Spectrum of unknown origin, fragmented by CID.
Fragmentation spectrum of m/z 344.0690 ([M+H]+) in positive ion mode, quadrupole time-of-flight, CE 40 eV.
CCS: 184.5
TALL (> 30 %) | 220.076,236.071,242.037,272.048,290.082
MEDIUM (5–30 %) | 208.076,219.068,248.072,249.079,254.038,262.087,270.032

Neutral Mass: 343.0611
Precursor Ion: C18H15ClNO4+
Fragments: 290.082 C18H12NO3+, 272.048 C15H11ClNO2+, 270.032 C15H9ClNO2+, 249.079 C16H11NO2+, 248.072 C16H10NO2+, 242.037 C14H9ClNO+, 236.071 C15H10NO2+, 220.076 C15H10NO+
Neutral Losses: C3H6O2 (C3H6O2 (methyl acetate or propionic acid)) to 270.032
Formula: C18H14ClNO4
Rdbe: 12
Groups: carboxylic acid; benzene ring
Smiles: O=C(O)CCOc1cccc(C=C(Cl)c2nc3ccccc3o2)c1
